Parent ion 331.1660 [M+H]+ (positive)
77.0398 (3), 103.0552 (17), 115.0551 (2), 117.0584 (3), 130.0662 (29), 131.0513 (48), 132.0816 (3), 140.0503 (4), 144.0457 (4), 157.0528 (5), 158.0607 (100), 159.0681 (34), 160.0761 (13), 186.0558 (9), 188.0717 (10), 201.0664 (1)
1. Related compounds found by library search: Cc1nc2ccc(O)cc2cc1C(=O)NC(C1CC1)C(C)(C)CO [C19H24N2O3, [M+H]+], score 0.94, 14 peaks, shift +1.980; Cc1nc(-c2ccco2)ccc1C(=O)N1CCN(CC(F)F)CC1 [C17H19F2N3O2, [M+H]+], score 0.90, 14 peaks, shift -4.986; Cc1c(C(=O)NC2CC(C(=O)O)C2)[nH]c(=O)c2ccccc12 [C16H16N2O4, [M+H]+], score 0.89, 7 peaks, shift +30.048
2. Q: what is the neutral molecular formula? C18H22N2O4
3. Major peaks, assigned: 188.0717 C11H10NO2+; 160.0761 C10H10NO+; 159.0681 C10H9NO+; 158.0607 C10H8NO+; 130.0662 C9H8N+
4. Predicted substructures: amide; phenol; alcohol; benzene ring; pyridine
5. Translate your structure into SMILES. Cc1nc2ccc(O)cc2cc1C(=O)NCC1(CCO)CCOC1
6. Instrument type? Bruker timsTOF Pro 2
7. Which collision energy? 60 eV
8. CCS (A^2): 183.8
